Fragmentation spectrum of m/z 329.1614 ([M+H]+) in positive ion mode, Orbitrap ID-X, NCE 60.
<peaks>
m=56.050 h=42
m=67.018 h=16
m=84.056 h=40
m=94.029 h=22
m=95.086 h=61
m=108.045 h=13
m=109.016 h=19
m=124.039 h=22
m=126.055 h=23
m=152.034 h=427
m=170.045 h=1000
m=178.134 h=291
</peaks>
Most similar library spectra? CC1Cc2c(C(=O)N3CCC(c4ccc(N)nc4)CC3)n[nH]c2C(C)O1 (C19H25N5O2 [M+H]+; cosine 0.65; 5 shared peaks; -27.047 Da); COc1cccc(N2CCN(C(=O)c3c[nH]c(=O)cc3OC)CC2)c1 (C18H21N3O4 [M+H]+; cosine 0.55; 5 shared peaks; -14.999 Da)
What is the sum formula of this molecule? C17H20N4O3
Molecular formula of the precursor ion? C17H21N4O3+
Assign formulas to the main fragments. 178.134 C10H16N3+; 152.034 C7H6NO3+; 95.086 C7H11+; 84.056 C3H6N3+
Suggested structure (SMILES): c1c[nH]c(=O)c(C(=O)Nc2cc(C3CC4CCC3C4)[nH]n2)c1OC
